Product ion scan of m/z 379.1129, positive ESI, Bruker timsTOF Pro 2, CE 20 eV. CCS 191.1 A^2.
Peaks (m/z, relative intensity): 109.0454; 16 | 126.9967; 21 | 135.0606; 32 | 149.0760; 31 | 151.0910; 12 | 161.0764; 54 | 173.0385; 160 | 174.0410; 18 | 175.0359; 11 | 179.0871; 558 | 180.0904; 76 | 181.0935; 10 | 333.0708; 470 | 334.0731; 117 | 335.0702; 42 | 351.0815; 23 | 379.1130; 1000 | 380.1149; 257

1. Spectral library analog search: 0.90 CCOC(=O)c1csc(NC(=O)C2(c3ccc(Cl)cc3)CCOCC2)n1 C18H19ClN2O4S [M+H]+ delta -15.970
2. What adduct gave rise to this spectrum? [M+H]+
3. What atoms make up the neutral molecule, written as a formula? C18H19FN2O4S
4. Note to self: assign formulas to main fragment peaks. 333.0708 C16H14FN2O3S+; 179.0871 C11H12FO+; 161.0764 C11H10F+; 149.0760 C10H10F+; 135.0606 C9H8F+
5. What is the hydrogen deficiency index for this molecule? 10
6. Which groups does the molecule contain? ester; amide; benzene ring; thiazole; aryl fluoride
7. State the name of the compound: ethyl 2-[4-(3-fluorophenyl)oxane-4-amido]-1,3-thiazole-4-carboxylate
8. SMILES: CCOC(=O)c1csc(NC(=O)C2(c3cccc(F)c3)CCOCC2)n1
